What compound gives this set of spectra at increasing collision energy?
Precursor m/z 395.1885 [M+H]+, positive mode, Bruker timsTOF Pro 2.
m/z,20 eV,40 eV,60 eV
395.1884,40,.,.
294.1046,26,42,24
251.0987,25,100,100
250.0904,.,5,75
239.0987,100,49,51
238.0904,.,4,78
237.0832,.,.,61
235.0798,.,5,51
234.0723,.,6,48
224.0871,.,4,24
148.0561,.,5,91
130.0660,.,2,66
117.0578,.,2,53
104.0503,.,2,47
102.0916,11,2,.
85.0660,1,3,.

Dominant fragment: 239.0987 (C15H12FN2+) at low energy, 251.0987 (C16H12FN2+) at high energy.
FRAGMENTS	294.1046 C17H13FN3O+, 251.0987 C16H12FN2+, 250.0904 C16H11FN2+, 239.0987 C15H12FN2+, 238.0904 C15H11FN2+, 237.0832 C15H10FN2+, 235.0798 C16H10FN+, 234.0723 C16H9FN+
FORMULA	C22H23FN4O2
SMILES	O=C(NCc1cn(-c2ccccc2)nc1-c1ccc(F)cc1)NC1CCCOC1
